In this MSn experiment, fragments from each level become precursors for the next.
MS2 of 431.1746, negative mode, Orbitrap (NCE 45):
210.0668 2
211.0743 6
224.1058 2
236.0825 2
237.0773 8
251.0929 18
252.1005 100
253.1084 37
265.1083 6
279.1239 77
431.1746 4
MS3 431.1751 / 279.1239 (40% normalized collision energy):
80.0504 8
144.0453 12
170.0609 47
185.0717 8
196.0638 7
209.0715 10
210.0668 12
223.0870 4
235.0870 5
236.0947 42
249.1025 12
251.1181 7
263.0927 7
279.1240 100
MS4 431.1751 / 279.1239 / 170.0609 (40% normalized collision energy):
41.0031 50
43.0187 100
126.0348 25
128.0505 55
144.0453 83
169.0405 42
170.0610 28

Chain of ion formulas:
C21H27N4O4S-, minus C5H12O3S gives C16H15N4O-, minus C5H7N3 gives C11H8NO-
ADDUCT: [M-H]-
FORMULA: C21H28N4O4S
SMILES: COCCOc1cc2nccc(Nc3n[nH]c(C)c3C)c2cc1S(=O)(=O)C(C)(C)C
NAME: RIP2 kinase inhibitor 2
